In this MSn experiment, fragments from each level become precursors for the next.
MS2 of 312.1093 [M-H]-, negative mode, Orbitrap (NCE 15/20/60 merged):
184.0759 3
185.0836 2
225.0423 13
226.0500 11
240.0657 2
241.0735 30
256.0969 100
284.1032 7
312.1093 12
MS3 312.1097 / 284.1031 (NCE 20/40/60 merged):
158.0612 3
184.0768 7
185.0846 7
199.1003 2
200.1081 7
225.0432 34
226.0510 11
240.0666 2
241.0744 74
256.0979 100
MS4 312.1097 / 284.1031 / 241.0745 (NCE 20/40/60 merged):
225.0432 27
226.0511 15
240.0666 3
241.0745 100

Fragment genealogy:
C15H14N5O3-, minus N2 gives C15H14N3O3-, minus CH3N2 gives C14H11NO3-
- Determine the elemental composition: C15H15N5O3
- Structure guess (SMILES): n1n[nH]nc1C(=O)c1c(O)c2cc(C(C)C)ccc2n(C)c1=O
